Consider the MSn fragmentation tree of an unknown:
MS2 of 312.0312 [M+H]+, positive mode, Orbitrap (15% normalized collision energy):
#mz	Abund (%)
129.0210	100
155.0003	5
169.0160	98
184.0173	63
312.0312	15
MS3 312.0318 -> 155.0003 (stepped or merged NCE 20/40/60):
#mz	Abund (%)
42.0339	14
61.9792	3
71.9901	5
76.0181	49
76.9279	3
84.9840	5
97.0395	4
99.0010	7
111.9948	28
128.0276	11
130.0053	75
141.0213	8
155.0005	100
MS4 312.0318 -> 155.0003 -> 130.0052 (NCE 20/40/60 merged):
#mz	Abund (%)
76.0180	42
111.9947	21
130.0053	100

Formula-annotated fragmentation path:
C11H11ClN5O2S+ -(C5H7N3OS)-> C6H4ClN2O+
{"formula": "C11H10ClN5O2S", "smiles": "n1cc(Cl)ccc1NC(=O)CSc1nc(=O)c(C)n[nH]1"}
